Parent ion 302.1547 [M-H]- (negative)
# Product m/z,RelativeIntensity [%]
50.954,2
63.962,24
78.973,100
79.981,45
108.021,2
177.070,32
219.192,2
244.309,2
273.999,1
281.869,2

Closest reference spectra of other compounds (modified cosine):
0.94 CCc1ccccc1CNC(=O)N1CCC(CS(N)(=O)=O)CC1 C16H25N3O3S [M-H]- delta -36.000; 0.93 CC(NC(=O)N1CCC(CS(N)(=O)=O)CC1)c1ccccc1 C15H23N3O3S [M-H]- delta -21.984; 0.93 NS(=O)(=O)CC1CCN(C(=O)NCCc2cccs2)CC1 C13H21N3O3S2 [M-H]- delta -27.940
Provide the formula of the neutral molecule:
C13H25N3O3S
How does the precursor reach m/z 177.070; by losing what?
C7H11NO
Structure, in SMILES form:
C=CCC(CC)NC(=O)N1CCC(CS(N)(=O)=O)CC1
MS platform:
Bruker timsTOF Pro 2
CE:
60 eV
Collision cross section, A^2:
179.5
